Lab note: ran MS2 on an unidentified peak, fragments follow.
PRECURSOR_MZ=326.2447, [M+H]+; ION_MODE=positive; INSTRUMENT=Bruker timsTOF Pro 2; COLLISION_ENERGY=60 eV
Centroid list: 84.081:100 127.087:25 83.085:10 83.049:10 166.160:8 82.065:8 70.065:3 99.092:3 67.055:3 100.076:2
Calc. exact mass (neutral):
325.2365
Formula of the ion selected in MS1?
C17H32N3O3+
For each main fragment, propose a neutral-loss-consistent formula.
166.160 C11H20N+; 127.087 C6H11N2O+; 84.081 C5H10N+; 83.085 C6H11+; 83.049 C5H7O+
Peak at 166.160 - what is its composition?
C11H20N+
What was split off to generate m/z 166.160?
C6H12N2O3
Can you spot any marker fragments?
70.065 = pyrrolinium (proline/pyrrolidine immonium)
State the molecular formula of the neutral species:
C17H31N3O3
Unsaturation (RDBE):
4
Which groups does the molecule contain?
alcohol, tertiary amine, urea, pyrrolidine
Best-matching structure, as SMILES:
O=C(NCC1CCCN1C1CCCCC1)NCC1(O)CCOC1
What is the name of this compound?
1-[(1-cyclohexylpyrrolidin-2-yl)methyl]-3-[(3-hydroxyoxolan-3-yl)methyl]urea
